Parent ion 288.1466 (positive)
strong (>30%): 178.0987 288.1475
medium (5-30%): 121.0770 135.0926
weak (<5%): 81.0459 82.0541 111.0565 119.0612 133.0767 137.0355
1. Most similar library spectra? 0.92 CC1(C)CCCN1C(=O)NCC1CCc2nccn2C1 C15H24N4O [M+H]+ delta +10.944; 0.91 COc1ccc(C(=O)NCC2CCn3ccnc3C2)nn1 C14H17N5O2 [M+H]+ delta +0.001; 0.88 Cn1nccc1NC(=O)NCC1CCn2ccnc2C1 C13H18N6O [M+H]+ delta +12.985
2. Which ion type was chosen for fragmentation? [M+H]+
3. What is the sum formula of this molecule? C14H17N5O2
4. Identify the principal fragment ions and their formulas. 178.0987 C9H12N3O+, 135.0926 C8H11N2+, 121.0770 C7H9N2+
5. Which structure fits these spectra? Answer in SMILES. COc1ccc(C(=O)NCC2CCc3nccn3C2)nn1
6. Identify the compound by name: N-({5H,6H,7H,8H-imidazo[1,2-a]pyridin-6-yl}methyl)-6-methoxypyridazine-3-carboxamide
7. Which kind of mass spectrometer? Bruker timsTOF Pro 2
8. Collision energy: 20/40/60 eV combined
